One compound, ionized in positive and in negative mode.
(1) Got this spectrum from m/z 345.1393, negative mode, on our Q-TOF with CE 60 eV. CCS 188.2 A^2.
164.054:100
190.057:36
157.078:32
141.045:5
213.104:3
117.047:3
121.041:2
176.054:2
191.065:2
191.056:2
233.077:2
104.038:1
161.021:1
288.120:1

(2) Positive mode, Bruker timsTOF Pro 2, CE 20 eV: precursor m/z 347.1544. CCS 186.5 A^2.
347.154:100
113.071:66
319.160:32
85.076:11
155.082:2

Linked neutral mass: 346.1466 from 345.1393 as [M-H]-; 346.1471 from 347.1544 as [M+H]+
- What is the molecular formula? C17H22N4O2S
- Formula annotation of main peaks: from the [M-H]- precursor, 190.057 C10H10N2S-; 164.054 C9H10NS-
- What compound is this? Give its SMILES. N#Cc1c(NC(=O)CCN2CCNC(=O)C2)sc2c1CCCCC2
